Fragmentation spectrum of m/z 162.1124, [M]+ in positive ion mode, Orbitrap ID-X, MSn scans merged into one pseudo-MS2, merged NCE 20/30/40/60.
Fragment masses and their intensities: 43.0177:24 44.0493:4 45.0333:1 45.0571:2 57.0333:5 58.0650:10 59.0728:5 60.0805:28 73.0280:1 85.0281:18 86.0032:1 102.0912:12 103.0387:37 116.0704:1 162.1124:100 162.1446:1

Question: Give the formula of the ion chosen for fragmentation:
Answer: C7H16NO3+
Question: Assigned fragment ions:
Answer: 103.0387 C4H7O3+, 60.0805 C3H10N+, 43.0177 C2H3O+
Question: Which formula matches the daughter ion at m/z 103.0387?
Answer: C4H7O3+
Question: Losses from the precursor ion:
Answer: C3H9N (trimethylamine) to 103.0387
Question: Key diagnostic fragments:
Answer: 85.0281 = acylcarnitine marker; 60.0805 = protonated trimethylamine; 58.0650 = dimethyliminium
Question: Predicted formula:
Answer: C7H16NO3+
Question: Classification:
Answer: Quaternary ammonium salts
Question: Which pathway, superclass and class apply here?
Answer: Fatty acids; Fatty esters; Fatty acyl carnitines
Question: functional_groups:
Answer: carboxylic acid; alcohol; quaternary ammonium
Question: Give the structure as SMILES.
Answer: C[N+](C)(C)CC(O)CC(=O)O
Question: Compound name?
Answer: L-carnitine
Question: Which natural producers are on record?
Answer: Homo sapiens, Caenorhabditis elegans
